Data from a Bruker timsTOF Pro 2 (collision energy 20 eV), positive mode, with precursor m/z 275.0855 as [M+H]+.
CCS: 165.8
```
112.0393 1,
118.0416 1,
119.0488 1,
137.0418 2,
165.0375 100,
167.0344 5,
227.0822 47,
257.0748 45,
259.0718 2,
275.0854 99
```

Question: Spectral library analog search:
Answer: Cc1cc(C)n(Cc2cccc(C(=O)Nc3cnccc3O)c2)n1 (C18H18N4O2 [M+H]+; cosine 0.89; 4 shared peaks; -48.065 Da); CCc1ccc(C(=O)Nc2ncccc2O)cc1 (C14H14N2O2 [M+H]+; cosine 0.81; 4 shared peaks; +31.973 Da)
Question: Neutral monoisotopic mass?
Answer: 274.0776
Question: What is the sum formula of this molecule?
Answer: C14H14N2O2S
Question: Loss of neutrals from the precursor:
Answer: H2O (water) to 257.0748; CH4S (methanethiol) to 227.0822
Question: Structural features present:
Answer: amide, thioether, benzene ring, pyridine
Question: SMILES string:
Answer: CSCc1cccc(C(=O)Nc2ncccc2O)c1
